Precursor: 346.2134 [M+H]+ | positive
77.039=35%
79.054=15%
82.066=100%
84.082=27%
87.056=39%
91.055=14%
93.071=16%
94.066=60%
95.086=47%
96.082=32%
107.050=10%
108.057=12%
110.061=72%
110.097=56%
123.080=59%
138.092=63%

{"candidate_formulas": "C16H28FN3O4 (-0.8 ppm), C19H27N3O3 (+2.6 ppm), C13H28N7O2P (+5.5 ppm), C12H24FN9O2 (+7.0 ppm); 27 CHNOPSFCl formulas within 10 ppm", "formula": "C19H27N3O3", "fragments": "138.092 C8H12NO+; 110.061 C6H8NO+; 82.066 C5H8N+", "smiles": "Cc1cc(C)cc(OCCNC(=O)NC2CCC(=O)NC23CCC3)c1", "instrument": "Bruker timsTOF Pro 2", "collision_energy": "60 eV", "ccs": "177.3"}
